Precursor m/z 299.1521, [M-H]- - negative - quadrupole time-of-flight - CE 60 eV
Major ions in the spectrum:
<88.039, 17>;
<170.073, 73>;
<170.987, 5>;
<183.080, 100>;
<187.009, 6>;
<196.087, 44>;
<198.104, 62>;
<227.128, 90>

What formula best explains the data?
C16H20N4O2
Which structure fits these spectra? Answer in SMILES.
COCC(=O)N1CCC(c2cc(-c3ccncc3)[nH]n2)CC1
